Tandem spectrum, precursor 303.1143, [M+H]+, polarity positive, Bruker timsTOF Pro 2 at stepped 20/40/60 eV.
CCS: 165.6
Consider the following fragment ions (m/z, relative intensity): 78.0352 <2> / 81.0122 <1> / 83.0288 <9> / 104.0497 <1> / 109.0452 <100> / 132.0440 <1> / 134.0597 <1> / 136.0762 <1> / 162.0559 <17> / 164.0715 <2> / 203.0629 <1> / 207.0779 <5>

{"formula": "C16H15FN2O3", "name": "N'-[(4-fluorophenyl)methyl]-N-(4-methoxyphenyl)ethanediamide", "smiles": "c1(OC)ccc(NC(=O)C(=O)NCc2ccc(F)cc2)cc1"}
